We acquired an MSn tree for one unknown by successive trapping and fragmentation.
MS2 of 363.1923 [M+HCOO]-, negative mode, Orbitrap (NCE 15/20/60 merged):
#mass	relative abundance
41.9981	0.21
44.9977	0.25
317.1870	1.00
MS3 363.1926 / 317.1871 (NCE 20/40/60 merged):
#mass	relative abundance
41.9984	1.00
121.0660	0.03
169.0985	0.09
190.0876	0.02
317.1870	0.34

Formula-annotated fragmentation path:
C19H27N2O5-, minus CH2O2 gives C18H25N2O3-
Chemical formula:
C18H26N2O3
Proposed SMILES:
Cc1cc(CCNC(=O)N2CCC3(CCOC3)C2)cc(C)c1O
